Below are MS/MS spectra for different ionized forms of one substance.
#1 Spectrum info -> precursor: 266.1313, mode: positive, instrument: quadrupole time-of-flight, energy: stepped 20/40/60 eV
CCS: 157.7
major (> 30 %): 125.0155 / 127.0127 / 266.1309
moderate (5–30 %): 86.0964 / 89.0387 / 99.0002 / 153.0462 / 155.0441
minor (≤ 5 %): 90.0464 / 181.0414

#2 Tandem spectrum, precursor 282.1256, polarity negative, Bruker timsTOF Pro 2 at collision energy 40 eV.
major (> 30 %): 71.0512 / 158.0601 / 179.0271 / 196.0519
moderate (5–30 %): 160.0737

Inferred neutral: 283.1346 from 266.1313 as [M+H-H2O]+; 283.1329 from 282.1256 as [M-H]-
Identify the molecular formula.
C15H22ClNO2
Product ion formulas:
from the [M+H-H2O]+ precursor, 181.0414 C10H10ClO+, 153.0462 C9H10Cl+, 125.0155 C7H6Cl+, 89.0387 C7H5+, 86.0964 C5H12N+
Report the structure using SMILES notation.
CC(Cc1cccc(Cl)c1)C(=O)NCC(C)(C)CO
